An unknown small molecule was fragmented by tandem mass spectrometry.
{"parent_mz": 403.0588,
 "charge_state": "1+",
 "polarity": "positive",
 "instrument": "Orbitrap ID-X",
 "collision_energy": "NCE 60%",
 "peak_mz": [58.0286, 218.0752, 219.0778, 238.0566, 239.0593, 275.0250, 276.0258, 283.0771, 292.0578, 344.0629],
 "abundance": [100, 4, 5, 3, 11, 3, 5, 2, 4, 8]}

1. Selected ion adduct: [M+H]+
2. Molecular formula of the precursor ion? C16H17F2N2O4S2+
3. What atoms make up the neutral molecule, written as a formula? C16H16F2N2O4S2
4. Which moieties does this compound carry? amide, sulfonamide, thioether, benzene ring, aryl fluoride
5. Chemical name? PEPA
6. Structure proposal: NC(=O)COc1c(F)cc(SCCNS(=O)(=O)c2ccccc2)cc1F
